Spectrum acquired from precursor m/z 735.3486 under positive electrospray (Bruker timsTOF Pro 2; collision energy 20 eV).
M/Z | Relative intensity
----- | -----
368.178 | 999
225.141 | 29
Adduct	[2M+H]+
Formula	C21H22FN3O2
Rdbe	12
